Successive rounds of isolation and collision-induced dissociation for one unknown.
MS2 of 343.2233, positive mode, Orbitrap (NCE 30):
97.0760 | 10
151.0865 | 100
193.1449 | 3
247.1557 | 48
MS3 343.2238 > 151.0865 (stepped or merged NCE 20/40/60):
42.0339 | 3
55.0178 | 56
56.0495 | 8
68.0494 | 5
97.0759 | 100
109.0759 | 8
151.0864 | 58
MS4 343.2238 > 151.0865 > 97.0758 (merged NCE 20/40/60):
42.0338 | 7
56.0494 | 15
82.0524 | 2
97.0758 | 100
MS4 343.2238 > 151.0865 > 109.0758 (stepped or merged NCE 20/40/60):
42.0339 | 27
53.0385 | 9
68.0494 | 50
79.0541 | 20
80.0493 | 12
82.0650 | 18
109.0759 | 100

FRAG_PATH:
C18H27N6O+ -(C10H16N4)-> C8H11N2O+ -(C3H2O)-> C5H9N2+
C18H27N6O+ -(C10H16N4)-> C8H11N2O+ -(C2H2O)-> C6H9N2+
{"adduct": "[M+H]+", "formula": "C18H26N6O", "smiles": "Cc1cc(C)n(CCC(=O)N2CCCC(c3n[nH]c(C4CC4)n3)C2)n1", "name": "1-[3-(5-CYCLOPROPYL-4H-1,2,4-TRIAZOL-3-YL)PIPERIDIN-1-YL]-3-(3,5-DIMETHYL-1H-PYRAZOL-1-YL)PROPAN-1-ONE"}
